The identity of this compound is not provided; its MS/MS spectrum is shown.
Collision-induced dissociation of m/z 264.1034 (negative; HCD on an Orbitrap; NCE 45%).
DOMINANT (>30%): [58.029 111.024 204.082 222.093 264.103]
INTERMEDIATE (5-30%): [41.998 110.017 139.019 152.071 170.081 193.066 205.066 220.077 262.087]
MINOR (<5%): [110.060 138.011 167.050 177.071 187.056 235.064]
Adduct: [M-H]-. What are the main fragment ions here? 222.093 C12H13FNO2-, 204.082 C12H11FNO-, 58.029 C2H4NO-. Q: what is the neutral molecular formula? C14H16FNO3. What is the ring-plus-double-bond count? 7. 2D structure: CC(=O)N1CCC(C(=O)c2cc(F)ccc2O)CC1.
